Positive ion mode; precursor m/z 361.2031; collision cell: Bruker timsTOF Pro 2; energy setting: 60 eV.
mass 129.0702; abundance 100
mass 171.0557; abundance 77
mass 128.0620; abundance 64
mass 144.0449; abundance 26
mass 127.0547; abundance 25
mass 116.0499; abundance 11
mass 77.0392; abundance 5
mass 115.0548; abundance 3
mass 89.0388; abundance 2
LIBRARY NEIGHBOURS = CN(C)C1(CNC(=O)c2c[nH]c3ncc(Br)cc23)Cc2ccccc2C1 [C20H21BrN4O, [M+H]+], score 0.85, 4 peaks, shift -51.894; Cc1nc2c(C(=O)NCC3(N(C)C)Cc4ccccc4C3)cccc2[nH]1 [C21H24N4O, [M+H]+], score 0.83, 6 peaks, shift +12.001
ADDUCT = [M+H]+
FORMULA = C22H24N4O
PRECURSOR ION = C22H25N4O+
FRAGMENTS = 171.0557 C10H7N2O+, 129.0702 C10H9+, 128.0620 C10H8+, 127.0547 C10H7+, 77.0392 C6H5+
SMILES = c1cccc2c1CC(CNC(=O)c1c[nH]nc1-c1ccccc1)(N(C)C)C2
